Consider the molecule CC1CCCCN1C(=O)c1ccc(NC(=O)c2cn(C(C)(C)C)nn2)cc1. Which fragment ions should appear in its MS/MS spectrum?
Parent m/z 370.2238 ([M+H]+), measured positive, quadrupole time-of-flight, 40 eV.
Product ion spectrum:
strong (>30%): 130.029 146.024 159.056 187.051 215.057 229.134 245.129 258.161 314.162
medium (5-30%): 120.045 131.061 203.131
CCS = 204.0
